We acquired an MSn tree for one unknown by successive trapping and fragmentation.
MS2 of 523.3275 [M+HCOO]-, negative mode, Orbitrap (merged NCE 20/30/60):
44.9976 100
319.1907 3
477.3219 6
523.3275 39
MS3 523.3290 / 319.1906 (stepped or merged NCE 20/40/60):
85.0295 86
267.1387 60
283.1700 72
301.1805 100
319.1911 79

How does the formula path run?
C29H47O8-, minus C10H20O4 gives C19H27O4-
1. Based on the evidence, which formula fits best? C28H46O6
2. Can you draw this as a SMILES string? CC(C)C(C)CC(O)C(C)(O)C1CCC2(O)C3=CC(=O)C4CC(O)C(O)CC4(C)C3CCC12C
